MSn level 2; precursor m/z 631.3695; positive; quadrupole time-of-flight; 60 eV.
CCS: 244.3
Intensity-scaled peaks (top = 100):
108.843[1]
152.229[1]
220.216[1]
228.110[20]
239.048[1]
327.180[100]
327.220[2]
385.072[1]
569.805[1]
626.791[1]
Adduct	[2M+Na]+
Neutral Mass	304.1899
Formula	C16H24N4O2
Fragments	327.180 C16H24N4NaO2+; 228.110 C11H15N3NaO+
Rdbe	7
Smiles	Cc1cnc(N2CCCC(O)(C(=O)N3CCCC3)C2)nc1C
Name	1-(4,5-dimethylpyrimidin-2-yl)-3-(pyrrolidine-1-carbonyl)piperidin-3-ol
